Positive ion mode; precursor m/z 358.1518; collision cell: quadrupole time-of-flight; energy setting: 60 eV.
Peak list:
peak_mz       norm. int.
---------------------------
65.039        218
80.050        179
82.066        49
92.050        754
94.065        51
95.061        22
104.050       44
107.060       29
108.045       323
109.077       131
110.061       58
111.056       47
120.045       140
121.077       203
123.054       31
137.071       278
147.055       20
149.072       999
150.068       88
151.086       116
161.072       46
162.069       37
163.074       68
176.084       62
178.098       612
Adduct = [M+H]+
Neutral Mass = 357.1437
Candidate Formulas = C17H19N5O4 (+2.3 ppm), C9H20F5N5O4 (+2.7 ppm), C15H21F2N5OS (+2.9 ppm), C16H22F2N3O2P (+7.7 ppm), C17H24FNO4S (+9.8 ppm); 64 CHNOPSFCl formulas within 10 ppm
Formula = C17H19N5O4
Smiles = CN(C(=O)CN1CCc2c(ncn(C)c2=O)C1)c1ccc([N+](=O)[O-])cc1
